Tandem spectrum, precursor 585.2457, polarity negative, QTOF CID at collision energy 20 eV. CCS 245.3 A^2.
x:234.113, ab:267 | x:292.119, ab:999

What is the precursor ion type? [2M-H]-. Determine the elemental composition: C15H19NO5. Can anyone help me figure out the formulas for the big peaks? 292.119 C15H18NO5-; 234.113 C13H16NO3-. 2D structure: Cc1cc(C(=O)N2CCOCC2)cc(C)c1OCC(=O)O.
